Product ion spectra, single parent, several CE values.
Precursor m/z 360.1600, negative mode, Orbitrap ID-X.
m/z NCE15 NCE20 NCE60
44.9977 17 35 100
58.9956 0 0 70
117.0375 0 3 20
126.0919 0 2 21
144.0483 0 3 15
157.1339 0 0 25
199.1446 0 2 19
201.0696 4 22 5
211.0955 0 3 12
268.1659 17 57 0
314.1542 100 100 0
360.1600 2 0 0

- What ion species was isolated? [M+HCOO]-
- Fragment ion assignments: 314.1542 C14H24N3O3S-; 268.1659 C13H22N3O3-; 211.0955 C9H13N3O3-; 201.0696 C8H13N2O2S-; 199.1446 C10H19N2O2-; 157.1339 C8H17N2O-; 144.0483 C6H10NOS-; 126.0919 C7H12NO-
- Which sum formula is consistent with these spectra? C14H25N3O3S
- Suggested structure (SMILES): CC(=O)NCCCNC(=O)C1CSCN1C(=O)C(C)(C)C
